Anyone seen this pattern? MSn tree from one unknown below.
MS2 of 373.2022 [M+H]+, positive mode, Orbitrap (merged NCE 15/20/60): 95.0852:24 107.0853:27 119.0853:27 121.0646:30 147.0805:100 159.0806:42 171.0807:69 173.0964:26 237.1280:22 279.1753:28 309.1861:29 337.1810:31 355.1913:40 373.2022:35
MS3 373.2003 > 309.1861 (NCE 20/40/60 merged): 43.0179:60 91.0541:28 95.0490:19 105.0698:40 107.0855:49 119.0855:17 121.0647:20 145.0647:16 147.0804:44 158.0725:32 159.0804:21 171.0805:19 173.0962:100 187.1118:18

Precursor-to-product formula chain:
C22H29O5+ -(CH4O3)-> C21H25O2+
Formula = C22H28O5
Smiles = C(O)C(=O)C1(O)C(C)CC2C3CCC4=CC(=O)C=CC4(C)C3C(=O)CC21C
Name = meprednisone
